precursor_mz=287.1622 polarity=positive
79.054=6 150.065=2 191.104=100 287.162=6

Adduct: [M+H]+
Formula: C14H18N6O
Fragments: 191.104 C8H11N6+, 79.054 C6H7+
Name: abacavir
Smiles: Nc1nc(NC2CC2)c2ncn(C3C=CC(CO)C3)c2n1
Instrument: Orbitrap ID-X
Collision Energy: 30% (normalized)
